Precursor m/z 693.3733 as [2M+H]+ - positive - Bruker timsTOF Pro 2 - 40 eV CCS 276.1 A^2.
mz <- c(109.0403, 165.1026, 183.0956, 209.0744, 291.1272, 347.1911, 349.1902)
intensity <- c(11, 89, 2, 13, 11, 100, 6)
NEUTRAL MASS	346.1827
FORMULA	C18H26N4OS
FRAGMENTS	347.1911 C18H27N4OS+, 209.0744 C10H13N2OS+, 165.1026 C9H13N2O+
SMILES	Cc1cnc(C2CCN(C(=O)c3cn(C(C)(C)C)nc3C)CC2)s1
